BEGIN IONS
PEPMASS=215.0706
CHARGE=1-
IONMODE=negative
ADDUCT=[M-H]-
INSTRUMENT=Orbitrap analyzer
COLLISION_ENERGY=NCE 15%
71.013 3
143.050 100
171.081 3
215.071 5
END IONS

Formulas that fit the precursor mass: C7H13N4O2P (+1.2 ppm), C8H12F4O2 (+2.5 ppm), C13H12O3 (-3.6 ppm), C6H9FN6O2 (+3.6 ppm), C5H14ClFN4O2 (-4.9 ppm); 7 CHNOPSFCl formulas within 5 ppm. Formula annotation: C13H12O3. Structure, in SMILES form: CC(Oc1cccc2ccccc12)C(=O)O.
